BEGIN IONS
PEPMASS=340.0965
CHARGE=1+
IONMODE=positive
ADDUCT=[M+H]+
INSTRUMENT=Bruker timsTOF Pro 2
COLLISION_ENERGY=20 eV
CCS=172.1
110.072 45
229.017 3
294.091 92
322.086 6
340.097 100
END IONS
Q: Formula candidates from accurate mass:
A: C8H16F3N3O8 (+0.8 ppm), C14H17N3O5S (+1.0 ppm), C13H20F2NO3PS (+6.7 ppm), C14H14FN3O6 (+7.6 ppm); 85 CHNOPSFCl formulas within 10 ppm
Q: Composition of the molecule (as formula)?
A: C14H17N3O5S
Q: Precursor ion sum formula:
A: C14H18N3O5S+
Q: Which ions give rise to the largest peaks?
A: 322.086 C14H16N3O4S+; 294.091 C13H16N3O3S+; 110.072 C5H8N3+
Q: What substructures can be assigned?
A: carboxylic acid; methoxy; sulfonamide; benzene ring; pyrazole
Q: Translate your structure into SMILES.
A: CCn1cc(NS(=O)(=O)c2ccc(OC)c(CC(=O)O)c2)cn1
